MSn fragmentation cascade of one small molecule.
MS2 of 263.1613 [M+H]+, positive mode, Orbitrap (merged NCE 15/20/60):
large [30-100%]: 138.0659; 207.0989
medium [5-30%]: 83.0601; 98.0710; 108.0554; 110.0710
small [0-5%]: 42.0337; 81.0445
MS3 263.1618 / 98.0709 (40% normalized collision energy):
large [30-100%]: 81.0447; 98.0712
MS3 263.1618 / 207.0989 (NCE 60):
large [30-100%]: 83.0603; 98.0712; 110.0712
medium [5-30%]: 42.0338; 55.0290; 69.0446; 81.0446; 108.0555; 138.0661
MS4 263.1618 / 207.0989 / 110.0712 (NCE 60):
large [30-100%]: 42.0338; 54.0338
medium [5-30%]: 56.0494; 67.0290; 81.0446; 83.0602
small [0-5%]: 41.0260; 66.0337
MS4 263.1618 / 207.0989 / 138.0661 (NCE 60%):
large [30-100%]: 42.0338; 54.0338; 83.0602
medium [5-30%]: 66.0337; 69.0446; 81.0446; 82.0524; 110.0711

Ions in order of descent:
C12H19N6O+, minus C8H11N3O gives C4H8N3+
C12H19N6O+, minus C4H8 gives C8H11N6O+, minus C3H3N3O gives C5H8N3+
C12H19N6O+, minus C4H8 gives C8H11N6O+, minus C2H3N3 gives C6H8N3O+
Formula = C12H18N6O
Smiles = Cc1cc(NC(=O)Cn2cncn2)n(C(C)(C)C)n1
